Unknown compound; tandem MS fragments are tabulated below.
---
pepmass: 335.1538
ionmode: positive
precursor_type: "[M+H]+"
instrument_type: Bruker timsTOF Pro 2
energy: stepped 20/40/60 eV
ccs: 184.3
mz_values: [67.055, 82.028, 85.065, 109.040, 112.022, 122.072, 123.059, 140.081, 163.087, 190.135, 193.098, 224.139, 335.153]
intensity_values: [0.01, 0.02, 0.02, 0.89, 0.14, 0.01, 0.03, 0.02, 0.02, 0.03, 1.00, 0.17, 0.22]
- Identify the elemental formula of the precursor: C16H23N4O2S+
- Formula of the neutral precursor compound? C16H22N4O2S
- What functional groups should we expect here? amide; pyrazole; thiazole
- Compound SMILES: Cc1c(C(=O)N(C)CCc2nccs2)cnn1C1CCOCC1
- What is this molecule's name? N,5-dimethyl-1-(oxan-4-yl)-N-[2-(1,3-thiazol-2-yl)ethyl]-1H-pyrazole-4-carboxamide
